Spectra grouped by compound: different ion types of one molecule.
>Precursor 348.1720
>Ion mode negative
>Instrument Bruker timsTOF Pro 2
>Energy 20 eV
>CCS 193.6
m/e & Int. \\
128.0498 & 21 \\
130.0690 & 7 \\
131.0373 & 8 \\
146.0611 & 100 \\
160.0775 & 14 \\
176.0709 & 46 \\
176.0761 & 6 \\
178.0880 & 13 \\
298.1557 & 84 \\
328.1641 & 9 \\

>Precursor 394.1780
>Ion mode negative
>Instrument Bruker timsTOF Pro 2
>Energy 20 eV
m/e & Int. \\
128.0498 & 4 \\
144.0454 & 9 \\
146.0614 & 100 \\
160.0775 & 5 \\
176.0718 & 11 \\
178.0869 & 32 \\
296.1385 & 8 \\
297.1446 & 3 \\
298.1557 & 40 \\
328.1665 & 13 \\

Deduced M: 349.1793 from 348.1720 as [M-H]-; 349.1798 from 394.1780 as [M+HCOO]-.
Q: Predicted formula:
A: C18H24FN3O3
Q: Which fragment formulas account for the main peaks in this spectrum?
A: from the [M-H]- precursor, 328.1641 C18H22N3O3-, 298.1557 C17H20N3O2-, 176.0709 C10H10NO2-, 146.0611 C9H8NO-, 128.0498 C9H6N-
Q: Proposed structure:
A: c1(F)ccccc1C(C)(OC)C(=O)NCC(CO)Cc1cnn(C)c1
